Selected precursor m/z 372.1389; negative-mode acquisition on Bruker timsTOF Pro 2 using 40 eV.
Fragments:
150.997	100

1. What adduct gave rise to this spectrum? [M-H]-
2. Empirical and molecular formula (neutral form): C19H23N3O3S
3. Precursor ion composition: C19H22N3O3S-
4. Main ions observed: 150.997 C6H3N2OS-
5. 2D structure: O=C(Nc1nc2c(s1)COCC2)N1CCOC(CCc2ccccc2)C1
